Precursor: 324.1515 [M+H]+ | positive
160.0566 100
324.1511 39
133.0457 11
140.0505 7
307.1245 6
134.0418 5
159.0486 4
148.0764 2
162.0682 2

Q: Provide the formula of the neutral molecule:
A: C19H18FN3O
Q: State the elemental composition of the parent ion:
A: C19H19FN3O+
Q: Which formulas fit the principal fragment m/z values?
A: 307.1245 C19H16FN2O+; 160.0566 C10H7FN+; 159.0486 C10H6FN+
Q: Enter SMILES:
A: NC(=O)c1cccc(CCNCc2cc(F)cc3cccnc23)c1
Q: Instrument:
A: Bruker timsTOF Pro 2
Q: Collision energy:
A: 20/40/60 eV combined
Q: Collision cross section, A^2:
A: 171.6
